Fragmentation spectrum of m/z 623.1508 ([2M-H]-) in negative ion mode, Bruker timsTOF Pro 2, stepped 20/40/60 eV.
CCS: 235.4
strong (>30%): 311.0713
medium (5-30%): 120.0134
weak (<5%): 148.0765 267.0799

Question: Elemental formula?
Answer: C13H16N2O5S
Question: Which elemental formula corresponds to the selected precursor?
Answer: C26H31N4O10S2-
Question: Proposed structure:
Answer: O=C(CN1CCCS1(=O)=O)NCc1ccc(C(=O)O)cc1
